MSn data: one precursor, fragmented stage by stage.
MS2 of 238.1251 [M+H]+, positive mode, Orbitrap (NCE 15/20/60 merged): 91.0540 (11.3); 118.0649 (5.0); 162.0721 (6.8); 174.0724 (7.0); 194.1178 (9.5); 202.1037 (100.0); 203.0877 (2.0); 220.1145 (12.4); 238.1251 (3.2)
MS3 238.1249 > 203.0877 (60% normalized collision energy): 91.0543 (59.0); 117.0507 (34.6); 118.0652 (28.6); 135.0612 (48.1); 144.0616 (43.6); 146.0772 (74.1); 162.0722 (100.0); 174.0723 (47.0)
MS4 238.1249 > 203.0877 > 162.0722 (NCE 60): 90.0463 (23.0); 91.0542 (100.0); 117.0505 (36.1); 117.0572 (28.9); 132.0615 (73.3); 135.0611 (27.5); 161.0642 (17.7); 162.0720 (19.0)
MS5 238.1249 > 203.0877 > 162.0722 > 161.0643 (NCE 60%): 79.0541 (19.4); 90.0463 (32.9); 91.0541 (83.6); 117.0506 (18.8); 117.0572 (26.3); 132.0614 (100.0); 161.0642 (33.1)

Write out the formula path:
C11H17BNO4+ -(H5NO)-> C11H12BO3+
FORMULA	C11H16BNO4
CLASS	Benzenoids / Phenol ethers
SMILES	c12c(OCCCO)cccc1C(CN)OB2O
NAME	Epetraborole
